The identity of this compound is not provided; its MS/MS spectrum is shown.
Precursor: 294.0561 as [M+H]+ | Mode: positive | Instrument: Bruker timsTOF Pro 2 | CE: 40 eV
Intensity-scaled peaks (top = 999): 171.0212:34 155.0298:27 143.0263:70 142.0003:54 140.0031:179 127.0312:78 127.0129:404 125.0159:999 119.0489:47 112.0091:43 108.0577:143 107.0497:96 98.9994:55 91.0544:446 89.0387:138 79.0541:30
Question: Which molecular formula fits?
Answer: C11H16ClNO4S
Question: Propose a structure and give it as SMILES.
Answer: COc1cc(C)c(Cl)cc1S(=O)(=O)NCC(C)O
